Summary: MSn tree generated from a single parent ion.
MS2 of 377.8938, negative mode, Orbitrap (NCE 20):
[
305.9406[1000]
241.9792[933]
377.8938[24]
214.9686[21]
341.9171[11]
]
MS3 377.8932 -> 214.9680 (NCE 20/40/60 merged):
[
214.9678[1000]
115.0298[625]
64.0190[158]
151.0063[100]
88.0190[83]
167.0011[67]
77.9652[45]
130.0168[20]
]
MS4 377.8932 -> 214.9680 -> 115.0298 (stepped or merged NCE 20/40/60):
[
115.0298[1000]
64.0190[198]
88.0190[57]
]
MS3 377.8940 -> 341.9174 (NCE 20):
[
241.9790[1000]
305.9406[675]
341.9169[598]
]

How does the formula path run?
C8H7Cl3N3O4S2- -(CH3Cl2NO2S)-> C7H4ClN2O2S-
C8H7Cl3N3O4S2- -(ClH)-> C8H6Cl2N3O4S2-
Question: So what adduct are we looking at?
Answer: [M-H]-
Question: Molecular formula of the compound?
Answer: C8H8Cl3N3O4S2
Question: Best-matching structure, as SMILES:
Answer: NS(=O)(=O)c1cc2c(cc1Cl)NC(C(Cl)Cl)NS2(=O)=O
Question: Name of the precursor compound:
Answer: 6-Chloro-3-(dichloromethyl)-3,4-dihydro-2H-1,2,4-benzothiadiazine-7-sulfonamide 1,1-dioxide
